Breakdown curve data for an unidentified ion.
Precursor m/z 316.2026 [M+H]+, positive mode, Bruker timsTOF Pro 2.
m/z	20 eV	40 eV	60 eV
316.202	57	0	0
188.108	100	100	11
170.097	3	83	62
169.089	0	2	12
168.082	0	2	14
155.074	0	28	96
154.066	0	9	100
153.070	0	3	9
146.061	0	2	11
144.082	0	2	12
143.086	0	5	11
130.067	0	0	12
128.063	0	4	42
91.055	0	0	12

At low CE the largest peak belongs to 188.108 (C12H14NO+); by high CE, 154.066 (C11H8N+) is largest.
Which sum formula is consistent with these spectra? C18H25N3O2. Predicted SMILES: C1CCN(c2ccc(C)cc2C(=O)NC2CCC(=O)N(C)C2)C1.
